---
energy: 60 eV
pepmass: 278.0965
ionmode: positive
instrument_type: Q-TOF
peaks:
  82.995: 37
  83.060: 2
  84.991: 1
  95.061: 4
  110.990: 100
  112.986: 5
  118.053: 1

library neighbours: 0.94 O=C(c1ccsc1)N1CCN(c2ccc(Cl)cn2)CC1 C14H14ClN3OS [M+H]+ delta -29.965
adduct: [M+H]+
candidate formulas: C8H18F3N3S2 (-0.7 ppm), C10H16FN3O3S (-1.5 ppm), C13H15N3O2S (+2.6 ppm), C6H18ClFN5O2P (+7.8 ppm); 31 CHNOPSFCl formulas within 10 ppm
formula: C13H15N3O2S
smiles: Cn1cc(C2OCCC2NC(=O)c2ccsc2)cn1
